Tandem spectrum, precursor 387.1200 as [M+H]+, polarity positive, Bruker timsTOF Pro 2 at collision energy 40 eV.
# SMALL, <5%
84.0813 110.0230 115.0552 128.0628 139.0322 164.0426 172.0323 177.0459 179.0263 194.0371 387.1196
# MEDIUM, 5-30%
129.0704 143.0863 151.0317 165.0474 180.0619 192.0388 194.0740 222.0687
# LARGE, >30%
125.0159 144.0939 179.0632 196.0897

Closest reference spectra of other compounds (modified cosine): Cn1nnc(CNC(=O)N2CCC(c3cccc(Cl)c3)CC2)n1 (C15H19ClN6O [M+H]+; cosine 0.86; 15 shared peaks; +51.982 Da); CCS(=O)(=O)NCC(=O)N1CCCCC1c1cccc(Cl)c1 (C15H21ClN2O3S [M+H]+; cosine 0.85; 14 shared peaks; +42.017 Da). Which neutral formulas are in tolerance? C17H18ClF3N4O (+1.6 ppm), C17H23ClF4OS (+8.5 ppm), C14H27O8PS (-9.6 ppm); 159 CHNOPSFCl formulas within 10 ppm. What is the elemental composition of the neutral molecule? C17H18ClF3N4O. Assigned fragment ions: 222.0687 C12H13ClNO+; 164.0426 C5H5F3N3+; 129.0704 C10H9+; 84.0813 C5H10N+. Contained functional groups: urea; benzene ring; piperidine; pyrazole; trifluoromethyl; aryl chloride. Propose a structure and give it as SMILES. O=C(Nc1cnn(CC(F)(F)F)c1)N1CCC(c2cccc(Cl)c2)CC1.
